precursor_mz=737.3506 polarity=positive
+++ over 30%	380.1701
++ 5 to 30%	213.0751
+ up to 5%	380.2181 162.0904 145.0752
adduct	[2M+Na]+
formula	C18H23N5O3
smiles	CC(=O)NC(c1nc(-c2ccc(C(=O)N(C)C)nc2)no1)C1CCCC1
instrument	Bruker timsTOF Pro 2
collision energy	60 eV
ccs	271.0
